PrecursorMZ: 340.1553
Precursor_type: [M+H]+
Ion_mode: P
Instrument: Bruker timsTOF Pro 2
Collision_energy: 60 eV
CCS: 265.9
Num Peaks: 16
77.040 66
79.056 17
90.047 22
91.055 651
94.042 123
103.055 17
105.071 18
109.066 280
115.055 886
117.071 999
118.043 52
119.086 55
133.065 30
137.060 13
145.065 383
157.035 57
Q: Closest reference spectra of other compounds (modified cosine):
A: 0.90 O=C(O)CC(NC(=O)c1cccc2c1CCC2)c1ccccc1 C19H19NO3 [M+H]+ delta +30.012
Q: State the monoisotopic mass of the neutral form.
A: 339.1471
Q: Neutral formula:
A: C20H21NO4
Q: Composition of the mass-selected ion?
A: C20H22NO4+
Q: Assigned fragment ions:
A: 145.065 C10H9O+; 119.086 C9H11+; 117.071 C9H9+; 115.055 C9H7+; 109.066 C7H9O+; 94.042 C6H6O+; 91.055 C7H7+; 77.040 C6H5+
Q: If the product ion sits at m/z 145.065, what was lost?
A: C10H13NO3
Q: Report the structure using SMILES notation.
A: COc1cccc(C(CC(=O)O)NC(=O)c2cccc3c2CCC3)c1
